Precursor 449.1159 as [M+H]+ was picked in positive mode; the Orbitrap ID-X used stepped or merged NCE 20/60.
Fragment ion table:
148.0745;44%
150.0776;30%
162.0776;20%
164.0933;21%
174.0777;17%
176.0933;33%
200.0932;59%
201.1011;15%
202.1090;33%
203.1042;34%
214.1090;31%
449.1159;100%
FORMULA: C19H21ClN6O3S
SMILES: N1(c2ncnc3c2ncn3C)CC2CN(S(=O)(=O)c3cc(Cl)ccc3OC)CC2C1
